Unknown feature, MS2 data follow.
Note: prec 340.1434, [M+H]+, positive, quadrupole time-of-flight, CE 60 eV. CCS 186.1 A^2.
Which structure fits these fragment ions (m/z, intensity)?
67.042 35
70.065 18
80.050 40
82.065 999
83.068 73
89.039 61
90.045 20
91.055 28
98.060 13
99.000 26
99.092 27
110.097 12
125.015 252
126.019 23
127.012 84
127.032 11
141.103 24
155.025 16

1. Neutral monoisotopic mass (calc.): 339.1350
2. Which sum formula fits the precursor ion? C16H23ClN3O3+
3. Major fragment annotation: 125.015 C7H6Cl+; 89.039 C7H5+; 82.065 C5H8N+
4. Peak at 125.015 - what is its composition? C7H6Cl+
5. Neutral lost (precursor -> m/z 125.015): C9H17N3O3
6. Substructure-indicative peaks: 125.015 = chlorobenzyl, 91.055 = benzyl/tropylium
7. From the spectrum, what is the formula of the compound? C16H22ClN3O3
8. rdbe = 7
9. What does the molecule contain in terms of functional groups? amide, methoxy, tertiary amine, benzene ring, pyrrolidine, aryl chloride
10. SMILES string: COc1ccc(Cl)cc1CNC(=O)CN1CCC(NC(C)=O)C1
